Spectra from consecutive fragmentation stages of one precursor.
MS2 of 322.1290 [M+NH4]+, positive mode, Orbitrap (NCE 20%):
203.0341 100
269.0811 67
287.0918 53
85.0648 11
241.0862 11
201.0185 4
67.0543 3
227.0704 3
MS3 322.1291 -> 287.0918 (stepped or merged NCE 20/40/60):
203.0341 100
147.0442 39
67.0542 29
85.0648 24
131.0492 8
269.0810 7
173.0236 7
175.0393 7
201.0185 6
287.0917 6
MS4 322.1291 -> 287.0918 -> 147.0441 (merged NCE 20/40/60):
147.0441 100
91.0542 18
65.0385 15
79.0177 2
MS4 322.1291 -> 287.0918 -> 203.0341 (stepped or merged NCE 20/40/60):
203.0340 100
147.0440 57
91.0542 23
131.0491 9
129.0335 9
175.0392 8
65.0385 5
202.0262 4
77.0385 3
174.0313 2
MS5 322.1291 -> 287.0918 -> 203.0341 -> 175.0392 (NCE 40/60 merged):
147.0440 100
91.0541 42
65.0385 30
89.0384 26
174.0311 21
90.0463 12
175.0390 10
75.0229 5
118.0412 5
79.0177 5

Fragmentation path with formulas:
C16H20NO6+ -(H5NO)-> C16H15O5+ -(C5H8O)-> C11H7O4+ -(CO)-> C10H7O3+
formula: C16H16O6
np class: Shikimates and Phenylpropanoids > Coumarins
smiles: CC(C)(O)C(O)COc1c2occc2cc2ccc(=O)oc12
name: Heraclenol
